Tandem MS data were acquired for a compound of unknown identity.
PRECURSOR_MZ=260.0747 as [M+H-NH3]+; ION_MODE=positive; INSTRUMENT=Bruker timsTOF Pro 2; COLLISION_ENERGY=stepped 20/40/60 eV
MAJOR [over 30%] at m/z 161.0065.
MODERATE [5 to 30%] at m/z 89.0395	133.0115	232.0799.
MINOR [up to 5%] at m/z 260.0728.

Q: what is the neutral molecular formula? C14H16N2O2S. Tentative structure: CC(C)(CNC(=O)c1cc2ccccc2s1)C(N)=O.
